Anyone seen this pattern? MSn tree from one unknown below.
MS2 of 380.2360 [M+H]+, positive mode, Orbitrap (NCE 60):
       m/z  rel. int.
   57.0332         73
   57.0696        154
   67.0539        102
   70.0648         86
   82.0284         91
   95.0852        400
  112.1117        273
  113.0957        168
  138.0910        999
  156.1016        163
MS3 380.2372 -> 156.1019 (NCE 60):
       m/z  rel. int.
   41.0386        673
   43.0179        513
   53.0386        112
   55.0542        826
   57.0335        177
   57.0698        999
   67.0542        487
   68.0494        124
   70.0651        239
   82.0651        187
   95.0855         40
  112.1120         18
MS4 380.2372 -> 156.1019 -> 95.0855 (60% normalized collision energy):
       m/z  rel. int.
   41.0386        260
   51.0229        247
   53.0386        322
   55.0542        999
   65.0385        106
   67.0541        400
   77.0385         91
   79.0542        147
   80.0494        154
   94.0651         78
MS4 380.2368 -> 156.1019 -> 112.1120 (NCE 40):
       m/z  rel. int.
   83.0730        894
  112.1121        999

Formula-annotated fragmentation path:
C20H34N3O2S+ -(C12H20N2S)-> C8H14NO2+ -(CH3NO2)-> C7H11+
C20H34N3O2S+ -(C12H20N2S)-> C8H14NO2+ -(CO2)-> C7H14N+
1. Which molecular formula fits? C20H33N3O2S
2. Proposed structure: CC1CCN(C(CNC(=O)N2CCC(O)C(C)(C)C2)c2cccs2)CC1
